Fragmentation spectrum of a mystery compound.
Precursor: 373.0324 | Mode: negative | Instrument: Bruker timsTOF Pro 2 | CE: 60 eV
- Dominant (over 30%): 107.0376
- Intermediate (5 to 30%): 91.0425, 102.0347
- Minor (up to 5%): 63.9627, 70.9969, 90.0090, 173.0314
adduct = [M-H]-
formula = C17H14N2O4S2
rdbe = 12
groups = carboxylic acid; benzene ring; pyridine; thiazole
smiles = Cc1ccc(S(=O)(=O)Cc2csc(-c3cccc(C(=O)O)c3)n2)nc1
